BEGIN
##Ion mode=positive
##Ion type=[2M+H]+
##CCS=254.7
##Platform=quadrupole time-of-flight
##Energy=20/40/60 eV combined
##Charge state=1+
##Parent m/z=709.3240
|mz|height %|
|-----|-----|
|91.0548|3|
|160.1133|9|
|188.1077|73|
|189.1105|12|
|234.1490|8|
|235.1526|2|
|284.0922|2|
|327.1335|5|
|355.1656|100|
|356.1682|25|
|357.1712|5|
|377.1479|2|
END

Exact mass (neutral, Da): 354.1580. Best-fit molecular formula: C20H22N2O4. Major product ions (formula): 355.1656 C20H23N2O4+; 327.1335 C18H19N2O4+; 188.1077 C12H14NO+; 160.1133 C11H14N+; 91.0548 C7H7+. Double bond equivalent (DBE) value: 11. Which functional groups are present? ester; amide; benzene ring; pyridine; pyrrolidine. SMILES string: c1(C(=O)OCc2ccc(C(=O)N3CCCC3)cc2)cccnc1OCC.
